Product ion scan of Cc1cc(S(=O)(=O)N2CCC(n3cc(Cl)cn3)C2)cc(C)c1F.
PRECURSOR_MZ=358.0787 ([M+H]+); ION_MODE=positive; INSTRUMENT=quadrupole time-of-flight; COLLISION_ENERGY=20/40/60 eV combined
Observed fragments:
BEGIN PEAKS
77.0394:0.097
97.0454:0.026
103.0063:0.023 [C3H4ClN2+]
103.0551:0.173
123.0613:0.654 [C8H8F+]
151.0678:0.086
187.0235:0.243 [C8H8FO2S+]
234.0109:0.049
256.0810:0.108 [C12H15FNO2S+]
358.0789:1.000 [C15H18ClFN3O2S+]
END PEAKS
